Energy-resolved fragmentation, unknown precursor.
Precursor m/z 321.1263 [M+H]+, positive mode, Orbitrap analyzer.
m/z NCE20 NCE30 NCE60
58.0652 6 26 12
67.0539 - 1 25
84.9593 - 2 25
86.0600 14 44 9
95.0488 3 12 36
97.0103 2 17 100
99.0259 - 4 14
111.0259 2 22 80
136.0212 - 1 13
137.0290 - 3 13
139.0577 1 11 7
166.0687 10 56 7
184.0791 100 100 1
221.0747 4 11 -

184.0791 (C9H14NOS+) is most intense at low collision energy but is overtaken by 97.0103 (C5H5S+) at high collision energy.
Formula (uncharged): C16H20N2O3S. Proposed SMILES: o1cccc1CCNC(=O)N1CC(C)OC(c2ccsc2)C1.
